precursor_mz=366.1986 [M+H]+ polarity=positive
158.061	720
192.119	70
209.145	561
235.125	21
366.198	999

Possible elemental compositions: C22H24FN3O (+2.7 ppm), C9H26F3N9OS (-5.4 ppm), C12H28N7O4P (-7.4 ppm), C15H29FN3O4P (+9.2 ppm); 42 CHNOPSFCl formulas within 10 ppm
Composition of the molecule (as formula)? C22H24FN3O
How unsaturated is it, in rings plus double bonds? 12
What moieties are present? amide; tertiary amine; benzene ring; indole; piperidine; aryl fluoride
Proposed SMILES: c1(F)ccccc1CN1CCC(NC(=O)c2c(C)[nH]c3ccccc23)CC1
Instrument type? Bruker timsTOF Pro 2
Collision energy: 20 eV
CCS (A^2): 186.7
